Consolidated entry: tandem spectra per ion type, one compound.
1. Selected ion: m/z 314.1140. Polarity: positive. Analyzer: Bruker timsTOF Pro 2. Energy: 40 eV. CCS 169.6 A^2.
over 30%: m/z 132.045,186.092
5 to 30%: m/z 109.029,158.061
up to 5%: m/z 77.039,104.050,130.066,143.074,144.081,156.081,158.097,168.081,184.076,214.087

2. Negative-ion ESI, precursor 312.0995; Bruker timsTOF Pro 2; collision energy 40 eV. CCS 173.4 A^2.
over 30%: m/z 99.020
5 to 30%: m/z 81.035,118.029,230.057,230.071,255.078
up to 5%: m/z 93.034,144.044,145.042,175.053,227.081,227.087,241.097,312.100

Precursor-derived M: 313.1067 from 314.1140 as [M+H]+, 313.1068 from 312.0995 as [M-H]-.
Composition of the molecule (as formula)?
C16H15N3O4
Which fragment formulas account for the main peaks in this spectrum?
from the [M+H]+ precursor, 186.092 C12H12NO+; 158.061 C10H8NO+; 156.081 C11H10N+; 132.045 C8H6NO+; 109.029 C6H5O2+
What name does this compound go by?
N-{3-[(2,5-dioxoimidazolidin-1-yl)methyl]phenyl}-3-methylfuran-2-carboxamide
Assigned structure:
Cc1ccoc1C(=O)Nc1cccc(CN2C(=O)CNC2=O)c1
